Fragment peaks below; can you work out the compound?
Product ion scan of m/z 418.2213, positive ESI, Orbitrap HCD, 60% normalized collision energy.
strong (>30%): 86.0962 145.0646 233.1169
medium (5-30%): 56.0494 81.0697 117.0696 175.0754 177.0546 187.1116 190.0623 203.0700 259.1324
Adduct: [M+H]+
Diagnostic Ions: 86.0962 = leucine/isoleucine immonium
Formula: C23H31NO6
Name: EiM07-16987
Smiles: CCCCc1cc(=O)oc2c(C)c(OC(C)C(=O)NC(CC(C)C)C(=O)O)ccc12
